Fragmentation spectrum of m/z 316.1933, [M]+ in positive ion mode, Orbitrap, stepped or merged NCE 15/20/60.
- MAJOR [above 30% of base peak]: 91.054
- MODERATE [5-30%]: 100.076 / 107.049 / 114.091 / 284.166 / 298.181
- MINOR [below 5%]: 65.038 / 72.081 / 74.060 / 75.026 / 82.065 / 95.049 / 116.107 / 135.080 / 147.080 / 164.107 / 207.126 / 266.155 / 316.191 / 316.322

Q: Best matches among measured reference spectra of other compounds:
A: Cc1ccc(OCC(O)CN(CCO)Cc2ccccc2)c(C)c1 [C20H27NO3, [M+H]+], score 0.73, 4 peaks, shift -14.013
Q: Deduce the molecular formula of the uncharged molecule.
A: C22H24N2
Q: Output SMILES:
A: c1ccc(-c2cc(CCC3CCNCC3)c3ccccc3n2)cc1
Q: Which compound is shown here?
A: Pipequaline
